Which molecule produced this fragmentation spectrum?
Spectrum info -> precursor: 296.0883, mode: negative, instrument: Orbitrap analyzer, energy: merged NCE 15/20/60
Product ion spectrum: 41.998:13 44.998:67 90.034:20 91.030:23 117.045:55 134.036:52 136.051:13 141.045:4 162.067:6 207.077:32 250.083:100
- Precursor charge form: [M+HCOO]-
- Determine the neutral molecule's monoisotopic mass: 251.0906
- Which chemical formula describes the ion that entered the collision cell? C12H14N3O6-
- Which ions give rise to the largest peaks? 250.083 C11H12N3O4-, 134.036 C6H4N3O-, 117.045 C7H5N2-
- m/z 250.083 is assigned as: C11H12N3O4-
- Characteristic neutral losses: CH2O2 (formic acid from the adduct) to 250.083
- Any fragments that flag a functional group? 41.998 = cyanate
- Give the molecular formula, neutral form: C11H13N3O4
- RDBE: 7
- Substructures: alcohol; aniline nitrogen; pyrimidine; alkyne
- Exam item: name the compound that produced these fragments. 5-Ethynyl-2'-deoxycytidine
- Please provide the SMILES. C#Cc1cn(C2CC(O)C(CO)O2)c(=O)nc1N
